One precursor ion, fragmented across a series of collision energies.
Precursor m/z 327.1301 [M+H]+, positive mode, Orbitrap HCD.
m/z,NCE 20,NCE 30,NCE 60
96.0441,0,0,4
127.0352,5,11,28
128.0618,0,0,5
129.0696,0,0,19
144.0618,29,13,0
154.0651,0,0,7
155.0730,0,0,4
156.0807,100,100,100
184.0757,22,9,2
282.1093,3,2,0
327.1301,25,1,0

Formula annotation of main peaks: 184.0757 C12H10NO+, 156.0807 C11H10N+, 144.0618 C7H8F2N+, 127.0352 C7H5F2+
Anyone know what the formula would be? C19H16F2N2O
Which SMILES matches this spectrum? O=C(Cc1cccn1-c1ccccc1)NCc1cc(F)ccc1F
What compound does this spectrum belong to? N-[(2,5-DIFLUOROPHENYL)METHYL]-2-(1-PHENYL-1H-PYRROL-2-YL)ACETAMIDE
